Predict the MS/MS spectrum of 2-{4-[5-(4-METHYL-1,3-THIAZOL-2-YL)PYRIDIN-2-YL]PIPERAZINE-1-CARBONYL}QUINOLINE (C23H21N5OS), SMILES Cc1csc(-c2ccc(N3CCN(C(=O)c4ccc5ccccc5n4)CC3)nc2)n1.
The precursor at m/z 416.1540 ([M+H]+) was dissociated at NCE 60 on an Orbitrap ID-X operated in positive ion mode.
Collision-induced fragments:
strong (>30%): 146.0597
medium (5-30%): 128.0492 [C9H6N+] 155.0600 [C10H7N2+] 199.0863 [C12H11N2O+] 218.0746 [C11H12N3S+]
weak (<5%): 174.0549 195.0914 [C13H11N2+]
